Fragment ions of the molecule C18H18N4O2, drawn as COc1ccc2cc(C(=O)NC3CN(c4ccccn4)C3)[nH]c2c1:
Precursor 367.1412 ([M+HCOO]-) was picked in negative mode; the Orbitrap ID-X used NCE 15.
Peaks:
Mass: 189.066; 227.082; 321.135
height: 9; 7; 100
label: C10H9N2O2-; C13H11N2O2-; C18H17N4O2-
